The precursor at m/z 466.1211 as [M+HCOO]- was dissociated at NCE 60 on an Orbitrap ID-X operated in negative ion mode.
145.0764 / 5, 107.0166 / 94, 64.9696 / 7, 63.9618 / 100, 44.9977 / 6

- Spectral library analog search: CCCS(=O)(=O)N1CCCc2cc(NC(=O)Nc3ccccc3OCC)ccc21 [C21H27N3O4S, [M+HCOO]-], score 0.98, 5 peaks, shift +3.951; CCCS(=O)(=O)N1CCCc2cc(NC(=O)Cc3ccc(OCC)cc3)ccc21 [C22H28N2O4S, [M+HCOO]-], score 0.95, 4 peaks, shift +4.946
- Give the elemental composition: C20H24ClN3O3S
- Looking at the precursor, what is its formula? C21H25ClN3O5S-
- Write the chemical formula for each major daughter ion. 107.0166 C3H7O2S-; 64.9696 HO2S-; 63.9618 O2S-
- Notes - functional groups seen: aniline nitrogen, sulfonamide, urea, benzene ring, aryl chloride
- Connectivity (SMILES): CCCS(=O)(=O)N1CCCc2cc(NC(=O)NCc3ccc(Cl)cc3)ccc21
